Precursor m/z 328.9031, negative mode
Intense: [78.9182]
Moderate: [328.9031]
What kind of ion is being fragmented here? [M-H]-. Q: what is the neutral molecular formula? C12H8BrClO2S. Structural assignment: O=C(O)CSc1ccc(Br)c2cccc(Cl)c12. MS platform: Orbitrap ID-X. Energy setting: stepped or merged NCE 15/20/60.
